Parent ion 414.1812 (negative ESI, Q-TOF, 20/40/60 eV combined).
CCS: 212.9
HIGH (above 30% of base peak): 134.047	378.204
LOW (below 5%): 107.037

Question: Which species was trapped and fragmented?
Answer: [M+Cl]-
Question: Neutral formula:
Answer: C20H25N7O
Question: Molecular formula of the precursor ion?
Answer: C20H25ClN7O-
Question: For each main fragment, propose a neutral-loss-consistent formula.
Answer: 378.204 C20H24N7O-, 134.047 C5H4N5-
Question: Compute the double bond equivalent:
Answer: 12
Question: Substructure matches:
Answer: amide, tertiary amine, benzene ring, piperidine, imidazole, pyrimidine
Question: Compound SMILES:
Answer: CC(C(=O)Nc1cccc(CN2CCCCC2)c1)n1cnc2c(N)ncnc21
